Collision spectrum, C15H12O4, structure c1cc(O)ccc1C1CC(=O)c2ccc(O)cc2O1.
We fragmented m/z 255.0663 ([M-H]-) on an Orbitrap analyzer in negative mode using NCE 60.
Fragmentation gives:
-----
41.0029: 29
91.0185: 265
119.0498: 999
-----
